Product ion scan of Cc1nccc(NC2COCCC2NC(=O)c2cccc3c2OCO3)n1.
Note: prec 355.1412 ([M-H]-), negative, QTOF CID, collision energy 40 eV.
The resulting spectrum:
**dominant [> 30 %]** 91.019,233.105
**intermediate [5–30 %]** 108.057
**minor [≤ 5 %]** 160.086,121.029
